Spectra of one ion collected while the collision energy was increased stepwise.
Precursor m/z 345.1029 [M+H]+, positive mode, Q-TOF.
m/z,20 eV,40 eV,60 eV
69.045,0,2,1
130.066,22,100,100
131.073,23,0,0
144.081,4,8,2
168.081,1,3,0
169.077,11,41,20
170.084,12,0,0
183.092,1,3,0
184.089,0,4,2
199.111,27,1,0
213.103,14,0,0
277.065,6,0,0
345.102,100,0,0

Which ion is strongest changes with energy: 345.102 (C16H17N4O3S+) at the low end, 130.066 (C9H8N+) at the high end.
fragments: 169.077 C11H9N2+, 131.073 C9H9N+, 130.066 C9H8N+
formula: C16H16N4O3S
smiles: O=S(=O)(Cc1ccon1)N1CC(n2ccnc2)Cc2ccccc21
